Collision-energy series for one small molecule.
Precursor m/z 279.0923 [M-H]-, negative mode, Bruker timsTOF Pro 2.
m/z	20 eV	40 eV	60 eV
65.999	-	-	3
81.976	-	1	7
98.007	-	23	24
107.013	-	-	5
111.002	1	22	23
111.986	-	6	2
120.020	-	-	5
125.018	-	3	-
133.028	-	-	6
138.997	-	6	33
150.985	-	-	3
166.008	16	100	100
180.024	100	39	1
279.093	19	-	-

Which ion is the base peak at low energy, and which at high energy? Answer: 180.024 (C7H6N3OS-) and 166.008 (C6H4N3OS-), respectively.
What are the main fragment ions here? 180.024 C7H6N3OS-; 166.008 C6H4N3OS-. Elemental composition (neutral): C12H16N4O2S. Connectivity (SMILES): CCC(C)NC(=O)Cn1cnc2snc(C)c2c1=O.
